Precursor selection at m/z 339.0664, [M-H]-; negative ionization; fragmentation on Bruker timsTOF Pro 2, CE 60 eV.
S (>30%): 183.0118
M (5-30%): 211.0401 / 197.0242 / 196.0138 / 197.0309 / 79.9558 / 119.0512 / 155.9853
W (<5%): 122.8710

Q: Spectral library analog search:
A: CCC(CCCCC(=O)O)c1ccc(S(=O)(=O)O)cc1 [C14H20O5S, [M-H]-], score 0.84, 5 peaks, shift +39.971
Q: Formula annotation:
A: C14H16N2O6S
Q: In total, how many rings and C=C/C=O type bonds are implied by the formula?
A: 8
Q: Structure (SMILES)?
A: O=C(CNC(=O)c1ccc2c(c1)OCO2)NC1CCS(=O)(=O)C1
